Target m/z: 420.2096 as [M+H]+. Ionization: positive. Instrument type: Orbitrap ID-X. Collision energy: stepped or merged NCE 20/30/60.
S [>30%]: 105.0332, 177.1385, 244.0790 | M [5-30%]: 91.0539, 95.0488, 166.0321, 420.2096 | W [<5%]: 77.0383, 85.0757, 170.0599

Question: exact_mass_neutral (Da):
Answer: 419.2031
Question: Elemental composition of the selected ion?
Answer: C25H30N3OS+
Question: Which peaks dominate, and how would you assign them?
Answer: 244.0790 C14H14NOS+; 177.1385 C11H17N2+; 166.0321 C8H8NOS+; 105.0332 C7H5O+; 91.0539 C7H7+; 85.0757 C4H9N2+
Question: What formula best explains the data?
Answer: C25H29N3OS
Question: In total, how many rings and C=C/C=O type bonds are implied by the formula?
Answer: 13
Question: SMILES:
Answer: CCc1cc(CN2CCN(Cc3ccccc3)CC2)c(NC(=O)c2ccccc2)s1
Question: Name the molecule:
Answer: N-{3-[(4-benzylpiperazin-1-yl)methyl]-5-ethylthiophen-2-yl}benzamide
